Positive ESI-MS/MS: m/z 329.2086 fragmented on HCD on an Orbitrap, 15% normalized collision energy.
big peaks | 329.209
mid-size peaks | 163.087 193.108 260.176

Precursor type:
[M+H]+
Neutral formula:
C17H24N6O
Suggested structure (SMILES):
Cn1nc2c(c1C(=O)N1CCCC(Cn3ccnn3)C1)CCCC2
